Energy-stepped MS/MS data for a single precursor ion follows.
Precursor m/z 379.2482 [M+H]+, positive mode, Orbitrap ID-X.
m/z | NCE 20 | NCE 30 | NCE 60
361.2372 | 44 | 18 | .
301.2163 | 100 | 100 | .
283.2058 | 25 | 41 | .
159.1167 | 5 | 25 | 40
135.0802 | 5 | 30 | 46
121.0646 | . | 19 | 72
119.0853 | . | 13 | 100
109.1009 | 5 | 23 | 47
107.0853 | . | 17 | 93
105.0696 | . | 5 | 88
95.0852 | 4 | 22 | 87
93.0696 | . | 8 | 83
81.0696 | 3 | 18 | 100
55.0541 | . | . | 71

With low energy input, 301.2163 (C20H29O2+) is the prominent product ion; with high energy input, 81.0696 (C6H9+) is.
{"fragments": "361.2372 C22H33O4+, 301.2163 C20H29O2+, 283.2058 C20H27O+, 159.1167 C12H15+, 135.0802 C9H11O+, 121.0646 C8H9O+, 119.0853 C9H11+, 109.1009 C8H13+", "formula": "C22H34O5", "smiles": "CC(=O)OCC1=CC(=O)CC2C1(C)CCC(C)C2(C)CCC(C)CC(=O)O"}
